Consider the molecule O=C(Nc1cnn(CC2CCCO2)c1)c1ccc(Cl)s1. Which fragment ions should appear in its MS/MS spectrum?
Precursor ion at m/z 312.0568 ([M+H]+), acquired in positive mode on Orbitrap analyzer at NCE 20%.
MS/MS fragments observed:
43.0179:97[C2H3O+] 57.0699:38[C4H9+] 67.0542:89[C5H7+] 85.0647:341[C5H9O+] 227.9994:133[C8H7ClN3OS+] 312.0568:999[C13H15ClN3O2S+]
